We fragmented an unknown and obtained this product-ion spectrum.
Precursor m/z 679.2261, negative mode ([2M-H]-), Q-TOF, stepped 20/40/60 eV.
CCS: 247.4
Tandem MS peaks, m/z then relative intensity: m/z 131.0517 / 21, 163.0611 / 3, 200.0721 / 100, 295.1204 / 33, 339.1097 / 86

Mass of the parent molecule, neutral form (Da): 340.1172. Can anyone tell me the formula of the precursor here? C34H31N8O8-. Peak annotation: 339.1097 C17H15N4O4-; 295.1204 C16H15N4O2-; 200.0721 C12H10NO2-; 131.0517 C9H7O-. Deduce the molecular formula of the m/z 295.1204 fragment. C16H15N4O2-. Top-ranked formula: C17H16N4O4. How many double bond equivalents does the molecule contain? 12. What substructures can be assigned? carboxylic acid, amide, benzene ring, furan. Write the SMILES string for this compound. Cc1c(C(=O)N2Cc3nnc(C)n3CC2C(=O)O)oc2ccccc12.
